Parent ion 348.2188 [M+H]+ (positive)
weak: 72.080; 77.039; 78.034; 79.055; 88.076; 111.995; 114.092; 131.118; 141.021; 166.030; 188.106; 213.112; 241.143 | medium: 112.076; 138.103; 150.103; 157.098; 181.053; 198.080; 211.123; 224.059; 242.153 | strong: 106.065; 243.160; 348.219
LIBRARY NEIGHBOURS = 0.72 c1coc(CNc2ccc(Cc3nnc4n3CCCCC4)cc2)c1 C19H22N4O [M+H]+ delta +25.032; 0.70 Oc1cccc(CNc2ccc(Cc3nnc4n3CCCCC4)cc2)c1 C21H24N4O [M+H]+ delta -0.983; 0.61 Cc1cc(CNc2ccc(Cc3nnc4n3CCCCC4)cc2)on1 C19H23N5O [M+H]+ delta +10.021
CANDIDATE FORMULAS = C21H25N5 (+1.5 ppm), C10H28ClF2N9 (-2.6 ppm), C19H35Cl2N (-9.0 ppm), C21H30FNS (+9.3 ppm); 23 CHNOPSFCl formulas within 10 ppm
FORMULA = C21H25N5
FRAGMENTS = 243.160 C14H19N4+; 211.123 C14H15N2+; 106.065 C7H8N+
GROUPS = aniline nitrogen; benzene ring; pyridine
SMILES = Cc1ccncc1CNc1ccc(Cc2nnc3n2CCCCC3)cc1
INSTRUMENT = Bruker timsTOF Pro 2
COLLISION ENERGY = stepped 20/40/60 eV
CCS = 183.0
